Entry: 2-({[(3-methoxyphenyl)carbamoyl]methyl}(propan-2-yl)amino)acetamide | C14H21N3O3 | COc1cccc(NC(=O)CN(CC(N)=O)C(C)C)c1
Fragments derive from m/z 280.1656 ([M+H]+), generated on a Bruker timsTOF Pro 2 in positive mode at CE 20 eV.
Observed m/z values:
87.056	17	C3H7N2O+
124.076	3	C7H10NO+
129.103	100	C6H13N2O+
136.077	24	C8H10NO+
193.098	35	C10H13N2O2+
235.145	100	C13H19N2O2+
238.119	3	C11H16N3O3+
280.167	11	C14H22N3O3+
